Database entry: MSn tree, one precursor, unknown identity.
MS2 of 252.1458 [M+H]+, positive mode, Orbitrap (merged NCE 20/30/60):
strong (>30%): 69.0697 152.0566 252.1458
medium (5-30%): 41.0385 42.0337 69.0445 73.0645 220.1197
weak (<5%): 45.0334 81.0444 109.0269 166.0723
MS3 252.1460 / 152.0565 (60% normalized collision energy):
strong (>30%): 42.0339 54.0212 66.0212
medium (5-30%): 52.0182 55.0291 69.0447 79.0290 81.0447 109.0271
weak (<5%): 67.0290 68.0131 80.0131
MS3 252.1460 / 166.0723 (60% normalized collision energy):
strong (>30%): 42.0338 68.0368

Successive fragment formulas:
C11H18N5O2+, minus C6H12O gives C5H6N5O+
C11H18N5O2+, minus C5H10O gives C6H8N5O+
Formula: C11H17N5O2
Smiles: COC(C)(C)CCn1cnc2c(nnn2C)c1=O
